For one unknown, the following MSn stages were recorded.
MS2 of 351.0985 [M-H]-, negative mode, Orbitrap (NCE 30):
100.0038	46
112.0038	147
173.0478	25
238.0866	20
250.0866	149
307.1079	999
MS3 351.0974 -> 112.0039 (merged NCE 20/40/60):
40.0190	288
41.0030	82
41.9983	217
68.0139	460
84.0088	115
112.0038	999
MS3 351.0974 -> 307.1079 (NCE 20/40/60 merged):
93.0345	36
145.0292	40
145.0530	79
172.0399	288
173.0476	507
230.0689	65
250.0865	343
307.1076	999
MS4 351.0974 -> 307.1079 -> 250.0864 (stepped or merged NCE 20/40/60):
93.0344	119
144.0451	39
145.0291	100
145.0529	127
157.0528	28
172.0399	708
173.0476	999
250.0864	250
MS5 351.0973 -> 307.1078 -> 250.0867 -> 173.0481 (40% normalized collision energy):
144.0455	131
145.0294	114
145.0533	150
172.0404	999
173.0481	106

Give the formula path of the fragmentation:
C19H15N2O5- -(CO2)-> C18H15N2O3- -(C2H3NO)-> C16H12NO2- -(C6H5)-> C10H7NO2-
Question: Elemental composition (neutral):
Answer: C19H16N2O5
Question: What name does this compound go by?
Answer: Roxadustat
Question: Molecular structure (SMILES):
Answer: Cc1nc(C(=O)NCC(=O)O)c(O)c2ccc(Oc3ccccc3)cc12
